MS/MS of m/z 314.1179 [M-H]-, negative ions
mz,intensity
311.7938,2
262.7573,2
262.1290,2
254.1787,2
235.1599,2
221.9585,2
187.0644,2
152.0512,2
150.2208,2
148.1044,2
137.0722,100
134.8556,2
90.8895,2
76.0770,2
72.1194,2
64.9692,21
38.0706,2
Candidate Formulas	C13H21N3O4S (-0.3 ppm), C14H22FN3S2 (+4.0 ppm), C12H24F2NO2PS (+5.8 ppm), C17H13N7 (+6.1 ppm), C15H19F2NO4 (-9.6 ppm); 46 CHNOPSFCl formulas within 10 ppm
Formula	C13H21N3O4S
Smiles	O=S(=O)(NC1CCC(O)CC1)c1cnn(C2CCOC2)c1
Instrument	Bruker timsTOF Pro 2
Collision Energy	60 eV
Ccs	181.4
